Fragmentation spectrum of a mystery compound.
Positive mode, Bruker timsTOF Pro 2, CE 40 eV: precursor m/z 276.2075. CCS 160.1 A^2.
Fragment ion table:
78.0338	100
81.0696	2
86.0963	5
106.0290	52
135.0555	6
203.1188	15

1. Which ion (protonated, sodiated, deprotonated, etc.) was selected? [M+H]+
2. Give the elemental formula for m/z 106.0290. C6H4NO+
3. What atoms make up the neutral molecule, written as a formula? C16H25N3O
4. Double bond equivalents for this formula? 6
5. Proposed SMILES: CCN(CC)CC1CCN(C(=O)c2ccccn2)CC1
6. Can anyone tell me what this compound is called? diethyl({[1-(pyridine-2-carbonyl)piperidin-4-yl]methyl})amine
